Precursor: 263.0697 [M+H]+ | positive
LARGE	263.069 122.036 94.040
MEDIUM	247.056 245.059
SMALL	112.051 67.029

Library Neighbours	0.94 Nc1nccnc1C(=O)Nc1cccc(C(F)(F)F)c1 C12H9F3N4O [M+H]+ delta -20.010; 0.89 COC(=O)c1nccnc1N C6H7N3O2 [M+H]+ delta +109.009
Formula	C12H11ClN4O
Fragments	245.059 C12H10ClN4+; 122.036 C5H4N3O+; 94.040 C4H4N3+
Name	3-amino-N-(3-chloro-4-methylphenyl)pyrazine-2-carboxamide
Smiles	Cc1ccc(NC(=O)c2nccnc2N)cc1Cl
Instrument	Bruker timsTOF Pro 2
Collision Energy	20 eV
Ccs	165.9
